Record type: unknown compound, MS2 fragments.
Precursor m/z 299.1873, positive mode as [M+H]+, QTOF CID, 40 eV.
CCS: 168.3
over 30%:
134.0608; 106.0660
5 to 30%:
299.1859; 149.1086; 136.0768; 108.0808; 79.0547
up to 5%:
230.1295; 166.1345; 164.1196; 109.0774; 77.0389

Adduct [M+H]+ -> M = 299.1873 - 1.0073 = 298.1800 Da
Formula: C17H22N4O, +2.2 ppm, RDBE 9 (one of 17 candidates at 10 ppm).
Fragments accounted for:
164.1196 C9H14N3+, loss of C8H9NO
149.1086 C9H13N2+, loss of C8H10N2O
136.0768 C8H10NO+, loss of C9H13N3
134.0608 C8H8NO+, loss of C9H15N3
108.0808 C7H10N+, loss of C10H13N3O
106.0660 C7H8N+, loss of C10H15N3O
77.0389 C6H5+, loss of C11H18N4O
Substructures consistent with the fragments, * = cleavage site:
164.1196 *N1CCCC1c1c(C)n[nH]c1C
149.1086 *CCCC(*)c1c(C)n[nH]c1C
136.0768 *C(=O)c1ccc(C)nc1C
134.0608 *C(=O)c1ccc(C)nc1C
Answer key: 3-[2-(3,5-dimethyl-1H-pyrazol-4-yl)pyrrolidine-1-carbonyl]-2,6-dimethylpyridine (C17H22N4O); SMILES O=C(c1ccc(C)nc1C)N1CCCC1c1c(C)n[nH]c1C
